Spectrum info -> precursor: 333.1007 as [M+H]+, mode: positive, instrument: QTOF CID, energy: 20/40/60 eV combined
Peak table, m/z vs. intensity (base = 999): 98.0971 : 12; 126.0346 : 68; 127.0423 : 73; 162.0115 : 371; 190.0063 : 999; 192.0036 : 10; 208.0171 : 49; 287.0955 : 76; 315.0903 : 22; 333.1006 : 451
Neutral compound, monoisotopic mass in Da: 332.0928
Formula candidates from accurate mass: C13H18FN2O5P (-0.9 ppm), C17H17ClN2O3 (+2.0 ppm), C11H18ClN6O2P (+5.1 ppm), C12H17FN4O4S (-6.1 ppm), C9H18F2N4O5S (-9.6 ppm); 81 CHNOPSFCl formulas within 10 ppm
Elemental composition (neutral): C17H17ClN2O3
Annotate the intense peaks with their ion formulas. 287.0955 C16H16ClN2O+, 190.0063 C10H5ClNO+, 162.0115 C9H5ClN+, 127.0423 C9H5N+, 126.0346 C9H4N+
Losses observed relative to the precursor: CH2O2 (formic acid (or H2O + CO)) to 287.0955
Output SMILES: CC1(C(=O)O)CCCN(C(=O)c2ccc(Cl)c3cccnc23)C1
Name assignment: 1-(5-chloroquinoline-8-carbonyl)-3-methylpiperidine-3-carboxylic acid
